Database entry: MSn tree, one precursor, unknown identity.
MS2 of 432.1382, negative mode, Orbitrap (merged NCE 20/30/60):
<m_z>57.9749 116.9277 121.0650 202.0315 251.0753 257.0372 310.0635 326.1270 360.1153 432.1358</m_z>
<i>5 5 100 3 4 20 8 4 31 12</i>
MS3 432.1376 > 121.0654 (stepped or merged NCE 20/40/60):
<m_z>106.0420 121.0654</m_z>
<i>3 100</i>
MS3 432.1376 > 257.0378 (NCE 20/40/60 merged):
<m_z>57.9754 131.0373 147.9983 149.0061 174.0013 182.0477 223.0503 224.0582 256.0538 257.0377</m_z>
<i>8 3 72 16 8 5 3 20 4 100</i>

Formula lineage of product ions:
C24H22N3O3S- -(C16H13N3O2S)-> C8H9O-
Which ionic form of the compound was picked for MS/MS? [M-H]-. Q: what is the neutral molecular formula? C24H23N3O3S. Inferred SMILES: Cc1ccc(C)c(OC(C)C(=O)Nc2ccc(-c3csc4nc(C)cc(=O)n34)cc2)c1.
